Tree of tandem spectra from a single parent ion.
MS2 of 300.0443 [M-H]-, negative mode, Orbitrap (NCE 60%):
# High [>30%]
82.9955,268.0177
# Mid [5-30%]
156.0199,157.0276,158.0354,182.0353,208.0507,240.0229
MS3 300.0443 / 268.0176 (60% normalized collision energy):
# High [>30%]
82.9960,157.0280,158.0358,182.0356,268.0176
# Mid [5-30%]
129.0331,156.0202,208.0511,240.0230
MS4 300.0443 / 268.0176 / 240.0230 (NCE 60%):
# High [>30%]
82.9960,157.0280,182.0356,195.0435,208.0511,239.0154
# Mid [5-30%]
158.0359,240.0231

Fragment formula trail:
C14H10N3O3S-, minus CH4O gives C13H6N3O2S-, minus CO gives C12H6N3OS-
Determine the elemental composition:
C14H11N3O3S
Please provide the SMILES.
COC(=O)Nc1nc2ccc(C(=O)c3cccs3)cc2[nH]1
Library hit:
nocodazole
